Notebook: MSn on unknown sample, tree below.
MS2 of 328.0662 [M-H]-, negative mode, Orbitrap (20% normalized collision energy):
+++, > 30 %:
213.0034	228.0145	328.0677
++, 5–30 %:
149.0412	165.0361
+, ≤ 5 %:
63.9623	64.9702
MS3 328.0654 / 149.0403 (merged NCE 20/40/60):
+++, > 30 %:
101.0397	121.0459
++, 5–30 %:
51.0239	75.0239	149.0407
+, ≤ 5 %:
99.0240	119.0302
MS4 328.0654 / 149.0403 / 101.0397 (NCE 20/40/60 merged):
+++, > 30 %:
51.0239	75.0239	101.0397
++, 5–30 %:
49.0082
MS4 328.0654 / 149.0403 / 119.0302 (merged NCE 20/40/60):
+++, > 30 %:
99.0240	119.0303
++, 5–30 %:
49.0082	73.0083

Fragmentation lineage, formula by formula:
C14H15FNO5S-, minus C5H9NO4S gives C9H6FO-, minus CHFO gives C8H5-
C14H15FNO5S-, minus C5H9NO4S gives C9H6FO-, minus CH2O gives C8H4F-
formula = C14H16FNO5S
smiles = Cc1c(S(=O)(=O)NC(C(=O)O)C(C)C)oc2ccc(F)cc12
